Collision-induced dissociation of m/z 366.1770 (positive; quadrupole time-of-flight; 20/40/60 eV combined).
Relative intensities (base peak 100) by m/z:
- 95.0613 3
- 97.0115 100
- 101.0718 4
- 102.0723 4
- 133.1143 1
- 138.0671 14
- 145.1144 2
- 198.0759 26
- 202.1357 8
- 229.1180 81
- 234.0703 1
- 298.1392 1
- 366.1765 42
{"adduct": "[M+H]+", "formula": "C17H24FN5OS", "smiles": "C(C1CC(F)CN1Cc1cccs1)N(C)C(=O)NCCn1cccn1"}
